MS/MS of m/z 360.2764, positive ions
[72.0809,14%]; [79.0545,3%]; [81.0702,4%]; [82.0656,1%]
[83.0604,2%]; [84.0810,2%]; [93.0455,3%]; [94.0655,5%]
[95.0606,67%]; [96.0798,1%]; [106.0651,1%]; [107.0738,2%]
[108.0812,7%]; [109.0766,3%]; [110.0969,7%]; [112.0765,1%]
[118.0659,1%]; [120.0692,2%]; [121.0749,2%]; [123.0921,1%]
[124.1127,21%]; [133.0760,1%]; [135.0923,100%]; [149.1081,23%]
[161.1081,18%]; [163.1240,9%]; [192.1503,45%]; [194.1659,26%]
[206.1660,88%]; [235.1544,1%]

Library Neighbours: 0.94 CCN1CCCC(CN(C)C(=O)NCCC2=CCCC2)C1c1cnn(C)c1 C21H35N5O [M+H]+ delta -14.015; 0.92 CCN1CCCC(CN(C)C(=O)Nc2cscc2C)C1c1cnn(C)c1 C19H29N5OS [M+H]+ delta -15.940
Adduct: [M+H]+
Formula: C20H33N5O
Fragments: 206.1660 C12H20N3+, 194.1659 C11H20N3+, 192.1503 C11H18N3+, 135.0923 C8H11N2+, 95.0606 C5H7N2+
Rdbe: 7
Groups: tertiary amine, urea, piperidine, pyrazole
Smiles: CCN1CCCC(CN(C)C(=O)NC2C=CCCC2)C1c1cnn(C)c1
Instrument: Bruker timsTOF Pro 2
Collision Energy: 40 eV
Ccs: 192.6
